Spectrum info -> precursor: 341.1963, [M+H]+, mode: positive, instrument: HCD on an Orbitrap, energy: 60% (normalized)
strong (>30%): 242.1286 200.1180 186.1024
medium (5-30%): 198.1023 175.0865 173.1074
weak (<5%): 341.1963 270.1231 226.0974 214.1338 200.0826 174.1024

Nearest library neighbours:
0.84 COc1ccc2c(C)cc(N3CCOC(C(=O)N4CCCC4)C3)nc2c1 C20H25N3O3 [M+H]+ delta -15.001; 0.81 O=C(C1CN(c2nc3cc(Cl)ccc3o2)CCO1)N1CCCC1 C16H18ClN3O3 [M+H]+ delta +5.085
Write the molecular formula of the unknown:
C19H24N4O2
MS2 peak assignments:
242.1286 C14H16N3O+, 200.1180 C12H14N3+, 198.1023 C12H12N3+, 186.1024 C11H12N3+, 174.1024 C10H12N3+
Q: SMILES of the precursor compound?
Cc1cc(C)c2ccc(N3CCOC(C(=O)N4CCCC4)C3)nc2n1
